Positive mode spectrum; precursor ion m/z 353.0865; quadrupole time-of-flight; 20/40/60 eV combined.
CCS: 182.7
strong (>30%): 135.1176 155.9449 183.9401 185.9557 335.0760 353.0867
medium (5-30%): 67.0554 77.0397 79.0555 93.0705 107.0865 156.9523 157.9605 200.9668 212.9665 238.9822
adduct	[M+H]+
formula	C16H21BrN2O2
smiles	O=C(NCC1CCC2(CCCCC2)O1)c1cncc(Br)c1
